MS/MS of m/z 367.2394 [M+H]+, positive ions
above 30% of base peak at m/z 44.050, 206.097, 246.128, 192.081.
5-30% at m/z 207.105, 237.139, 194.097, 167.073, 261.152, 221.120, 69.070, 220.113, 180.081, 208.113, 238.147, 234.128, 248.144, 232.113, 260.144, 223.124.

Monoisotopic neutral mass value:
366.2307
Proposed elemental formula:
C23H30N2O2
Main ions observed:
246.128 C18H16N+, 206.097 C15H12N+, 44.050 C2H6N+
Which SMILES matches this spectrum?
C=CC(C)(C)c1[nH]c2cccc3c2c1CC1C3C(OC(C)=O)C(C)CN1C
Compound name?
Fumigaclavine C
Which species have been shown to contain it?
Aspergillus fumigatus, Aspergillus sydowii
MS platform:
Orbitrap ID-X
Which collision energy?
60% (normalized)
